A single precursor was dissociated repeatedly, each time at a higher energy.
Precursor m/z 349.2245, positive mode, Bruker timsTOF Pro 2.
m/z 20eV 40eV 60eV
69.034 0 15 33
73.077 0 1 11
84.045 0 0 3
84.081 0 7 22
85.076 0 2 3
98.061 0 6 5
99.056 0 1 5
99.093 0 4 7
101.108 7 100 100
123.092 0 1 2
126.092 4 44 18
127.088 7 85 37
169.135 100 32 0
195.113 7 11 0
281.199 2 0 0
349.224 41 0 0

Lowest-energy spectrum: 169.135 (C9H17N2O+) on top. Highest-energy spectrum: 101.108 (C5H13N2+) on top.
Adduct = [M+H]+
Formula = C18H28N4O3
Smiles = Cc1noc(C)c1C(C)CNC(=O)N1CCCN(C(=O)C2CC2)CC1
